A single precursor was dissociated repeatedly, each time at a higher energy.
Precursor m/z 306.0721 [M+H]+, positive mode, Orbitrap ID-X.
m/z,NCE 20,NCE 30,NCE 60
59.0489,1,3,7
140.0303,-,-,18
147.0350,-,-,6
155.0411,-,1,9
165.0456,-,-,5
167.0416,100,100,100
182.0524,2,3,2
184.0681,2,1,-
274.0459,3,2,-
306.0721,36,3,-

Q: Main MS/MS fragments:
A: 167.0416 C8H5F2N2+
Q: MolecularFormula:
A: C11H13F2N3O3S
Q: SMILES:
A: c1(F)ccc2[nH]c(CNS(=O)(=O)CCOC)nc2c1F
Q: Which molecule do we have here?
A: N-[(4,5-difluoro-1H-1,3-benzodiazol-2-yl)methyl]-2-methoxyethane-1-sulfonamide
